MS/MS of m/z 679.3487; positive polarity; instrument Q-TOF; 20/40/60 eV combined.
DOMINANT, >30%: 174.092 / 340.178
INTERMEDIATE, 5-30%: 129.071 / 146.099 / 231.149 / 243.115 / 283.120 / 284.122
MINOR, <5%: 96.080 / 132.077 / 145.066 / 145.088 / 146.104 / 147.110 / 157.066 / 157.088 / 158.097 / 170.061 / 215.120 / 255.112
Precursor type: [2M+H]+. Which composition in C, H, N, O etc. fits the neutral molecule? C18H21N5O2. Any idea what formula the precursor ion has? C36H43N10O4+. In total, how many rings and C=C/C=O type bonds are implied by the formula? 11. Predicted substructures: amide, benzene ring. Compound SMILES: Cc1n[nH]nc1C(=O)N(Cc1ccc(C(=O)NC2CC2)cc1)C1CC1.
